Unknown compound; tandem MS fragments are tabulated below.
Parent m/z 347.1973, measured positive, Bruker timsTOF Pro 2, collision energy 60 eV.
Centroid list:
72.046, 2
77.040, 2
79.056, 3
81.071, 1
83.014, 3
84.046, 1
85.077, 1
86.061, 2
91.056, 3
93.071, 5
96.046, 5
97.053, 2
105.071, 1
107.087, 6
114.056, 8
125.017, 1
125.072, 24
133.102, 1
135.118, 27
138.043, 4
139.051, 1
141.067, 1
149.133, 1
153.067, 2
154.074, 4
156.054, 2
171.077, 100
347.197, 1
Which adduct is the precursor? [M+H]+. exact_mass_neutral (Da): 346.1893. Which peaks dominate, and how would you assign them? 171.077 C7H11N2O3+; 154.074 C7H10N2O2+; 138.043 C6H6N2O2+; 135.118 C10H15+; 125.072 C6H9N2O+; 107.087 C8H11+; 93.071 C7H9+. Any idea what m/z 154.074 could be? C7H10N2O2+. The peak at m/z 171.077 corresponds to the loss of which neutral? C12H16O. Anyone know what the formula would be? C19H26N2O4. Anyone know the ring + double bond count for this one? 8. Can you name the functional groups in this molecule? ester, pyrimidine. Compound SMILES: C1C2CC3CC(C2)CC1(CC(=O)OCc1cc(=O)n(C)c(=O)n1C)C3.
